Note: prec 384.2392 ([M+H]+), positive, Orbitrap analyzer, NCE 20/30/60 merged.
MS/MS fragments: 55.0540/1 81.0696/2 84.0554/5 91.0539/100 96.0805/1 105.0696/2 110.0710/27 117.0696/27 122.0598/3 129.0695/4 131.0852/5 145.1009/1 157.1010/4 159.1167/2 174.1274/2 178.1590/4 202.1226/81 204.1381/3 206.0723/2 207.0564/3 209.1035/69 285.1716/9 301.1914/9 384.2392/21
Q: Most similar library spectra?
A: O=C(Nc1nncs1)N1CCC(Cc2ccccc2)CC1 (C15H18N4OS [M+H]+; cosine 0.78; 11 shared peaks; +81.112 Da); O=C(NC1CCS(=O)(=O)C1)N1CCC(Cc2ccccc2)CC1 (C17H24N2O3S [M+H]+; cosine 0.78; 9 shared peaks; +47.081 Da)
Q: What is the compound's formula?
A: C21H29N5O2
Q: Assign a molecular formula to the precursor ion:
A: C21H30N5O2+
Q: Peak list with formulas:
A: 209.1035 C9H13N4O2+, 202.1226 C13H16NO+, 117.0696 C9H9+, 110.0710 C5H8N3+, 91.0539 C7H7+
Q: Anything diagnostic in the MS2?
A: 91.0539 = benzyl/tropylium
Q: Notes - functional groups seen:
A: methoxy; urea; benzene ring; piperidine; pyrrolidine
Q: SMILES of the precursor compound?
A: c1cccc(CC2CCN(C(=O)N3CC(OC)CC3c3nncn3C)CC2)c1
